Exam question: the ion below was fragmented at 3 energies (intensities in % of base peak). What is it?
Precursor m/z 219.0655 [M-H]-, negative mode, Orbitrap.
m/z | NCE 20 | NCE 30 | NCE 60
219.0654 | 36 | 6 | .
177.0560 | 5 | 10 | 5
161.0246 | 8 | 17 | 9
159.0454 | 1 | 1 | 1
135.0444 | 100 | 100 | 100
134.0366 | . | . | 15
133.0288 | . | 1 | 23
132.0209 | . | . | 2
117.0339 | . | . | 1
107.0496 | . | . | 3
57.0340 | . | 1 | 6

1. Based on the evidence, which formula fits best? C12H12O4
2. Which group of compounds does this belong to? Benzenoids / Phenols
3. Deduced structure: O=C(C)C=C(O)C=Cc1ccc(O)c(O)c1
4. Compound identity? hispolon
5. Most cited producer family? Hymenochaetaceae
